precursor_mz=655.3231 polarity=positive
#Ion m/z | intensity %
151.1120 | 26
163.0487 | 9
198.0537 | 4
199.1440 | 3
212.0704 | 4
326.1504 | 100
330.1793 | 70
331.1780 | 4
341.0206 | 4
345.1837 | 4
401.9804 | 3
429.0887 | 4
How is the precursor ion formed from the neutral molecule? [2M+H]+. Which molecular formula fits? C18H21N3O3. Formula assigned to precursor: C36H43N6O6+. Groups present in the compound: amide, methoxy, pyridine, pyrrolidine, imidazole. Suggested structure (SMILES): COc1ccn2c(C(=O)N3CC4(CCC4)C4COCC43)cnc2c1. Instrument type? Bruker timsTOF Pro 2. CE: 40 eV. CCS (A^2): 241.3.
